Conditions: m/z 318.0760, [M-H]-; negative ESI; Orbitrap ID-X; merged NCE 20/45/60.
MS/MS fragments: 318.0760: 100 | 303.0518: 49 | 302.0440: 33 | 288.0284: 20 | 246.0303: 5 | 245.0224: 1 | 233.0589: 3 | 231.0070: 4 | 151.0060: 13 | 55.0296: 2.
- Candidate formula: C14H14ClN5O2
- Elucidated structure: Cn1c(=O)c2c(nc(Nc3cccc(Cl)c3)n2C)n(C)c1=O
- Annotated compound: 8-(3-chloroanilino)-1,3,7-trimethyl-3,7-dihydro-1H-purine-2,6-dione
